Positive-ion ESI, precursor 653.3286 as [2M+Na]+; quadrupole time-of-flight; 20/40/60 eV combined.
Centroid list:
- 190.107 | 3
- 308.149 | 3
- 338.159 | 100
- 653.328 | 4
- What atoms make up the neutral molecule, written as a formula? C16H21N5O2
- Compute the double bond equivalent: 9
- Please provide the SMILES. Cn1nc(C2CCCN2C(=O)C(CO)c2ccccc2)nc1N
